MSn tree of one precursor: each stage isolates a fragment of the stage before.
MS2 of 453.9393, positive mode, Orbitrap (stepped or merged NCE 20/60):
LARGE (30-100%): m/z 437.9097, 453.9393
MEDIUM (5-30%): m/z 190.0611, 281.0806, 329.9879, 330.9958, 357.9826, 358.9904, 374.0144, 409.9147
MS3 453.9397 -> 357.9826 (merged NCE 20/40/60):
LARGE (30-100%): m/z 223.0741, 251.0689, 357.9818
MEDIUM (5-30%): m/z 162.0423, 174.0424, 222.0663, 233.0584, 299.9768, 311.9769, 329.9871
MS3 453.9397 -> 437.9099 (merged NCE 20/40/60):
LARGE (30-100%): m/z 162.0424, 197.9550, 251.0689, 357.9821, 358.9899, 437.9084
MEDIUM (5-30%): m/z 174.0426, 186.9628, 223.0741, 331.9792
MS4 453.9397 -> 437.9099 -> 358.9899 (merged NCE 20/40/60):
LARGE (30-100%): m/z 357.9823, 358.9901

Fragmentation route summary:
C16H14Br2N3O3+ -(CH5Br)-> C15H9BrN3O3+
C16H14Br2N3O3+ -(CH4)-> C15H10Br2N3O3+ -(Br)-> C15H10BrN3O3+
Question: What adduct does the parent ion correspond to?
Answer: [M+H]+
Question: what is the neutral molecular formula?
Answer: C16H13Br2N3O3
Question: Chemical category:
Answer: Benzodiazines
Question: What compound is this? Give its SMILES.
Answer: COc1cc2ncnc(Nc3cc(Br)c(O)c(Br)c3)c2cc1OC
Question: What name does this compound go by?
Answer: WHI-P97
